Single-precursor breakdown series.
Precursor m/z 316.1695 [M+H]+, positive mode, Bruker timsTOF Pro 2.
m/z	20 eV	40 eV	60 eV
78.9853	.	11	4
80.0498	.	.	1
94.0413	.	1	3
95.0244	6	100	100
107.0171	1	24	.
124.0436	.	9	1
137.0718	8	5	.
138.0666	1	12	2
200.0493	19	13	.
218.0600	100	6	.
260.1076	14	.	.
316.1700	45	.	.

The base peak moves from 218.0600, C7H12N3O3S+, at the lowest energy to 95.0244, C4H3N2O+, at the highest.
1. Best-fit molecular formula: C14H25N3O3S
2. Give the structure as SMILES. CC(C)n1nccc1C(=O)N(CCS(C)(=O)=O)C(C)(C)C
